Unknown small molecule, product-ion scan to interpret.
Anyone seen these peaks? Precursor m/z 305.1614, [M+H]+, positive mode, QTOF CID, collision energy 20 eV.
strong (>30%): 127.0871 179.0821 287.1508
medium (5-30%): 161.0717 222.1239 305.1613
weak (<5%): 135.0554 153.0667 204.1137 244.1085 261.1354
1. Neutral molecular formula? C15H20N4O3
2. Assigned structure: Cc1cc(CN(C)C(=O)c2n[nH]c3c2CC(C)OC3C)no1
